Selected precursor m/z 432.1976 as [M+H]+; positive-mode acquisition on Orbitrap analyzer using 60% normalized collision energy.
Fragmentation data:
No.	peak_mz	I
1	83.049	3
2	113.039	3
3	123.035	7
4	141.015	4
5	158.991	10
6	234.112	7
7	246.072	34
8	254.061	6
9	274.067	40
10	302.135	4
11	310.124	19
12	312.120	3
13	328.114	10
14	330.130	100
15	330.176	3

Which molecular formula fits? C24H27F2NO4. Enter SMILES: CC1=C(C(=O)OCC2CCCO2)C(c2ccc(F)c(F)c2)C2=C(CC(C)(C)CC2=O)N1.
